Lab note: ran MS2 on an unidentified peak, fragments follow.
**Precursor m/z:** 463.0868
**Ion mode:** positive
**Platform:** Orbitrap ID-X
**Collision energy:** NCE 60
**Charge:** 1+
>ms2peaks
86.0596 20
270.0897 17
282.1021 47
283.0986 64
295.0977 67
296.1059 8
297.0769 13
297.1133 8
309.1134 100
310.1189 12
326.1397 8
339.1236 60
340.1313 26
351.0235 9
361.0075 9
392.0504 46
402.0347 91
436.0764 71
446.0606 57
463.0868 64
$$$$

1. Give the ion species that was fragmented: [M+H]+
2. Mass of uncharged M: 462.0804
3. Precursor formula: C22H20BrN6O+
4. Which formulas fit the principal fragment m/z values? 446.0606 C22H17BrN5O+, 402.0347 C20H13BrN5+, 392.0504 C19H15BrN5+, 283.0986 C18H11N4+, 86.0596 C4H8NO+
5. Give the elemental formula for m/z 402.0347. C20H13BrN5+
6. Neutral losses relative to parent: H3N (ammonia) to 446.0606
7. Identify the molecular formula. C22H19BrN6O
8. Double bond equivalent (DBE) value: 16
9. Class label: Organoheterocyclic compounds > Pyridines and derivatives > Bipyridines and oligopyridines
10. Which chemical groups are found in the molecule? aniline nitrogen, benzene ring, pyridine, morpholine, pyrimidine, aryl bromide
11. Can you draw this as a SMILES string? Nc1ncnc2nc(-c3ccc(N4CCOCC4)nc3)cc(-c3cccc(Br)c3)c12
